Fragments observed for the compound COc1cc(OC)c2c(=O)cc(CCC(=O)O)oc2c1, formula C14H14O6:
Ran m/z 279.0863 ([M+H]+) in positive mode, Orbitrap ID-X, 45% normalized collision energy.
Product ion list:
181.0496=17; 189.0546=14 C11H9O3+; 218.0574=50 C12H10O4+; 219.0652=29 C12H11O4+; 220.0731=50 C12H12O4+; 233.0808=50 C13H13O4+; 234.0522=11 C12H10O5+; 235.0601=47 C12H11O5+; 246.0521=23 C13H10O5+; 263.0547=21 C13H11O6+
264.0625=100 C13H12O6+; 279.0863=73 C14H15O6+
